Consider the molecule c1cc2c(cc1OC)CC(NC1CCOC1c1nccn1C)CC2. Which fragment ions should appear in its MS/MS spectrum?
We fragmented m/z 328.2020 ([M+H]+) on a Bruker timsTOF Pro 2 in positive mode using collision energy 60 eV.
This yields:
146.0735:100
161.0971:97
121.0666:69
91.0549:68
131.0498:54
95.0608:45
123.0926:26
129.0701:26
128.0624:24
103.0547:23
105.0704:18
144.0577:17
130.0777:16
145.0655:15
119.0497:14
116.0624:14
127.0548:13
115.0548:13
159.0813:12
